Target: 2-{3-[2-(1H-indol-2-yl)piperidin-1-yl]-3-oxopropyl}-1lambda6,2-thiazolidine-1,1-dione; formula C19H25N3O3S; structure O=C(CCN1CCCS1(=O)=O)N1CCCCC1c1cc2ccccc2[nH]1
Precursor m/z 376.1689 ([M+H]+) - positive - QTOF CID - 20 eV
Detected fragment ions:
mz,intensity,formula
376.1697,35,C19H26N3O3S+
259.1116,100,
245.0958,35,C10H17N2O3S+
184.1124,48,C13H14N+
134.0273,4,C4H8NO2S+
84.0815,26,C5H10N+
70.0659,7,C4H8N+
